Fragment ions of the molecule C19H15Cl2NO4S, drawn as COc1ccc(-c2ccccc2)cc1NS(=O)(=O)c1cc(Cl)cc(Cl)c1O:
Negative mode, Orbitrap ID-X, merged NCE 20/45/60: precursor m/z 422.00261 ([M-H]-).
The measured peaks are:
m/z & norm. int. \\
131.95376 & 2 \\
159.94868 & 18 \\
160.95654 & 4 \\
175.94350 & 87 \\
223.91036 & 3 \\
343.01605 & 2 \\
422.00140 & 100 \\
